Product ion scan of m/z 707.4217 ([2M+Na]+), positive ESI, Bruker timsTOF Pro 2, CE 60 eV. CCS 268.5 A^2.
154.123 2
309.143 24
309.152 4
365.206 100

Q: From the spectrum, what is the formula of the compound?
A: C18H26N6O
Q: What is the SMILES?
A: Cc1c(C(=O)NC2CCCN(c3ncccn3)C2)cnn1C(C)(C)C
Q: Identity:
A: 1-tert-butyl-5-methyl-N-[1-(pyrimidin-2-yl)piperidin-3-yl]-1H-pyrazole-4-carboxamide
